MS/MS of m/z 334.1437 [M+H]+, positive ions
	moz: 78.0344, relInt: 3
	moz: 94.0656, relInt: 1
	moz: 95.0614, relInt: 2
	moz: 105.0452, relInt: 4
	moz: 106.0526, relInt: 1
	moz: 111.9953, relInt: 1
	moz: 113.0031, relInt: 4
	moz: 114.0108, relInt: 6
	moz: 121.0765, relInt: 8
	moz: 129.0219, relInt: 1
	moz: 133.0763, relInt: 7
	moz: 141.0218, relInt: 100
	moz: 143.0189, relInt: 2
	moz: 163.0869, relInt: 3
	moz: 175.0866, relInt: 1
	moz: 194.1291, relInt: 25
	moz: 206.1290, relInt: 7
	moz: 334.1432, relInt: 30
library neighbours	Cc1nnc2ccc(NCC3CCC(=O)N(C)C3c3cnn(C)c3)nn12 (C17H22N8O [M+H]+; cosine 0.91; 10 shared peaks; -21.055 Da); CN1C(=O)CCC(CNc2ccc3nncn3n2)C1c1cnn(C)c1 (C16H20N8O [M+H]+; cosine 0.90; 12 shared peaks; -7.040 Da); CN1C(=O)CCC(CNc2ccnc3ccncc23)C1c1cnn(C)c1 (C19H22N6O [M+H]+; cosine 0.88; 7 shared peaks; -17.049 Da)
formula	C16H20ClN5O
groups	lactam, pyridine, pyrazole, aryl chloride
smiles	CN1C(=O)CCC(CNc2ccncc2Cl)C1c1cnn(C)c1
instrument	Bruker timsTOF Pro 2
collision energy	20/40/60 eV combined
ccs	182.5
